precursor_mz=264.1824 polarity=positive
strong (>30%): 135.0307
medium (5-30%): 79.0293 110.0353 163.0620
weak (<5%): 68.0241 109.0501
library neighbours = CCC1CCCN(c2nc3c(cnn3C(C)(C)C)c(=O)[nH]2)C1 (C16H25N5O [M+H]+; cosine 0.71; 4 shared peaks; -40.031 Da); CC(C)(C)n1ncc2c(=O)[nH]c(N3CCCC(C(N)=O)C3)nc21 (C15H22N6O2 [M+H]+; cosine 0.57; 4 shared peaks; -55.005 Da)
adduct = [M+H]+
candidate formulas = C13H21N5O (+2.0 ppm), C11H26N3O2P (-4.3 ppm), C12H25NO5 (+7.0 ppm); 6 CHNOPSFCl formulas within 10 ppm
formula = C13H21N5O
smiles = CCC(CC)CN(CC)c1nc(=O)c2cn[nH]c2[nH]1
instrument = Bruker timsTOF Pro 2
collision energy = 60 eV
ccs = 163.7
